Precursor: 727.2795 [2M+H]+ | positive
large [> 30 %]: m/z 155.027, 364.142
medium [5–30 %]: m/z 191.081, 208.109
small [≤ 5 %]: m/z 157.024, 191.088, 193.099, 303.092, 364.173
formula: C18H22ClN3O3
fragments: 364.142 C18H23ClN3O3+, 208.109 C10H14N3O2+, 155.027 C8H8ClO+
smiles: COc1cccc(Cl)c1CNC(=O)c1nn(C)c2c1CC(C)OC2C
instrument: Bruker timsTOF Pro 2
collision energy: 40 eV
ccs: 263.7
